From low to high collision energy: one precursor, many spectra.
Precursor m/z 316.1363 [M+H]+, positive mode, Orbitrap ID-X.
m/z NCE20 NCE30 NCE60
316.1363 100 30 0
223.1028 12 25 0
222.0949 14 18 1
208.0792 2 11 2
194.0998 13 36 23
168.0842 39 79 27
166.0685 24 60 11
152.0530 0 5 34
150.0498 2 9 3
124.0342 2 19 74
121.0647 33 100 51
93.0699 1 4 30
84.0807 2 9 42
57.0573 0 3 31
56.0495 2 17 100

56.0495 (C3H6N+) becomes the base peak at high energy, while 316.1363 (C18H22NO2S+) holds that role at low energy.
Question: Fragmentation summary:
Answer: 223.1028 C12H17NOS+; 222.0949 C12H16NOS+; 208.0792 C11H14NOS+; 194.0998 C11H16NS+; 168.0842 C9H14NS+; 166.0685 C9H12NS+; 152.0530 C8H10NS+; 124.0342 C7H8S+
Question: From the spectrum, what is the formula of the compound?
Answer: C18H21NO2S
Question: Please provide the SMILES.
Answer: CC(Oc1ccccc1)C(=O)N1CCC(c2ccsc2)CC1
